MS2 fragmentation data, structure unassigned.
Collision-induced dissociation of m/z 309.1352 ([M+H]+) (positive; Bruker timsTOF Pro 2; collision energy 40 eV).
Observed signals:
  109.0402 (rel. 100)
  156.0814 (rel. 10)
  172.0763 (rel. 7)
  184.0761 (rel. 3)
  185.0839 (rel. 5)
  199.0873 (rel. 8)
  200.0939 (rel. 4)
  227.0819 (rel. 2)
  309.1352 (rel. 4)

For [M+H]+ the neutral molecule weighs 309.1352 - 1.0073 = 308.1279.
10 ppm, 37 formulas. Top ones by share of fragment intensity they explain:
C17H16N4O2 +1.9 ppm, 100%
C9H20N6O4S +4.1 ppm, 100%
C12H17ClN8 +4.7 ppm, 100%
C10H13FN10O +6.9 ppm, 100%
C10H21N4O5P +9.6 ppm, 100%
Fragment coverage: C17H16N4O2 equals C12H17ClN8. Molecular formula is C17H16N4O2 (+1.9 ppm, RDBE 12).
The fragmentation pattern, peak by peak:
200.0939 C12H12N2O+, loss of C5H5N2O
199.0873 C12H11N2O+, loss of C5H6N2O
185.0839 C10H9N4+, loss of C7H8O2
172.0763 C11H10NO+, loss of C6H7N3O
156.0814 C11H10N+, loss of C6H7N3O2
109.0402 C5H5N2O+, loss of C12H12N2O
Conclusion: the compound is Cn1cc(C(=O)NCc2ccnc(Oc3ccccc3)c2)cn1, formula C17H16N4O2.
